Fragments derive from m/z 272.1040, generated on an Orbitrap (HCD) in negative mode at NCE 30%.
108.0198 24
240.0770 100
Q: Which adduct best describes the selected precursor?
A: [M-H]-
Q: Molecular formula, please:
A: C14H15N3O3
Q: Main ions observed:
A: 240.0770 C13H10N3O2-, 108.0198 C4H2N3O-
Q: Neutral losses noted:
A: CH4O (methanol) to 240.0770
Q: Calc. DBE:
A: 9
Q: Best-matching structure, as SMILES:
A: COC(=O)c1[nH]ncc1NC(=O)C(C)c1ccccc1
Q: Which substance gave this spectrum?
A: methyl 4-[(2S)-2-phenylpropanamido]-1H-pyrazole-3-carboxylate
